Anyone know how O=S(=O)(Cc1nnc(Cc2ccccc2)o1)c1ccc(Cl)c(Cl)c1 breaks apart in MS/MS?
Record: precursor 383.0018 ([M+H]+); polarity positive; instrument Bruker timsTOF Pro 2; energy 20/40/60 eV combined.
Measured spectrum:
	[383.003,41.5]
	[192.929,5.5]
	[189.067,5.1]
	[174.080,100.0]
	[118.042,13.4]
	[117.070,6.5]
	[91.054,64.1]
CCS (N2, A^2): 189.9
